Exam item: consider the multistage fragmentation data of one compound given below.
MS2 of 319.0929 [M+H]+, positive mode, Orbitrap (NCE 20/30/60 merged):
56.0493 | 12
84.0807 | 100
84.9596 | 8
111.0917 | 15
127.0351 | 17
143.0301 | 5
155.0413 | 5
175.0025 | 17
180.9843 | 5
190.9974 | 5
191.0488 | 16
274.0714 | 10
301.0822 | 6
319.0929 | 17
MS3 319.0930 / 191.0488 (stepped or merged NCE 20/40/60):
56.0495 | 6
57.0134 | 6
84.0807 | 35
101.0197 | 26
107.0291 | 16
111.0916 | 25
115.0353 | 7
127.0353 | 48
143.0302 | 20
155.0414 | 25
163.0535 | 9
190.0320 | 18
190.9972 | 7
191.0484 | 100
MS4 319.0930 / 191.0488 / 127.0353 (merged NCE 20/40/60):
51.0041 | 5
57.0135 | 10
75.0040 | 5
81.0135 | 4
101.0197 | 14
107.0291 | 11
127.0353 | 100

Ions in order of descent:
C13H17F2N2O3S+, minus C7H6F2 gives C6H11N2O3S+
Neutral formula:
C13H16F2N2O3S
Can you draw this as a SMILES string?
Cc1cc(F)c(S(=O)(=O)NC2CCCCNC2=O)cc1F
Molecule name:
2,5-difluoro-4-methyl-N-(2-oxoazepan-3-yl)benzene-1-sulfonamide
